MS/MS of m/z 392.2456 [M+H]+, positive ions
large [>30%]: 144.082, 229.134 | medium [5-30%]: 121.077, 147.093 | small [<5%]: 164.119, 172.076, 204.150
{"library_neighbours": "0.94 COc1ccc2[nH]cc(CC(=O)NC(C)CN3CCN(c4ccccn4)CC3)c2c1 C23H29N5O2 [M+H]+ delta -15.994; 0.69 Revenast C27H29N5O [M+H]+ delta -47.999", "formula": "C23H29N5O", "groups": "amide; tertiary amine; benzene ring; pyridine; indole; piperazine", "smiles": "CC(CN1CCN(c2ccccn2)CC1)NC(=O)Cc1cn(C)c2ccccc12", "instrument": "Bruker timsTOF Pro 2", "collision_energy": "40 eV", "ccs": "201.0"}
